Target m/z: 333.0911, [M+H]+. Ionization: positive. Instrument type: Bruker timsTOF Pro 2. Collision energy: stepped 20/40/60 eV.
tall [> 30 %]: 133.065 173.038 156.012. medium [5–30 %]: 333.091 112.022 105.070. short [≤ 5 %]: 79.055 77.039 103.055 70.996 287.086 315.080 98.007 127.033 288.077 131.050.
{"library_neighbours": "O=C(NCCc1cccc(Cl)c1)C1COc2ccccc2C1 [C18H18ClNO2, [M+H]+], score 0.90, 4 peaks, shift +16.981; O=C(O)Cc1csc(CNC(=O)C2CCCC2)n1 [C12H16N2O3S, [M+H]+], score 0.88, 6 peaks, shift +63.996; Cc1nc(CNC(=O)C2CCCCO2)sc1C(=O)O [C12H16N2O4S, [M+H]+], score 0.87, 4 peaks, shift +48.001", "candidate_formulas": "C15H14FN4O2P (-0.1 ppm), C16H16N2O4S (+2.2 ppm), C18H18Cl2N2 (-2.7 ppm), C15H21ClO4S (-3.3 ppm), C17H17FN2S2 (+6.3 ppm); 88 CHNOPSFCl formulas within 10 ppm", "formula": "C16H16N2O4S", "diagnostic_ions": "77.039 = phenyl", "rdbe": "10", "smiles": "O=C(O)Cc1csc(CNC(=O)Cc2ccc3c(c2)CCO3)n1"}
